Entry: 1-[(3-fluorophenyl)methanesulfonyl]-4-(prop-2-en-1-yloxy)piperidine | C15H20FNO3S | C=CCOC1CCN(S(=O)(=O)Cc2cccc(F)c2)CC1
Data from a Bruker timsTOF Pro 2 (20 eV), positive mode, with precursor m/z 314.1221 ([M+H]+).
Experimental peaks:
```text
82.066, 0.04 C5H8N+
84.082, 0.20 C5H10N+
109.045, 1.00 C7H6F+
130.033, 0.05
138.072, 0.03
140.107, 0.13 C8H14NO+
188.075, 0.02 C8H14NO2S+
192.119, 0.22
250.161, 0.89
```
Ion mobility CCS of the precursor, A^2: 166.5
